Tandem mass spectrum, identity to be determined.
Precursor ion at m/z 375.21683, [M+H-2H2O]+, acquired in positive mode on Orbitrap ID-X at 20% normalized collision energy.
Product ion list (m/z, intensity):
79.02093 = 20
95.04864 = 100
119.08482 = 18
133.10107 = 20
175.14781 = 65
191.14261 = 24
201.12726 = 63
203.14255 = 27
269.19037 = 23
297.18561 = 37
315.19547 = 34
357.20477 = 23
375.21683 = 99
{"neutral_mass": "410.2305", "precursor_ion": "C22H31O5+", "formula": "C22H34O7", "rdbe": "6", "groups": "ester, ketone, alcohol", "smiles": "C=CC1(C)CC(=O)C2(O)C(C)(O1)C(O)C(OC(C)=O)C1C(C)(C)CCC(O)C12C", "name": "Isoforskolin"}
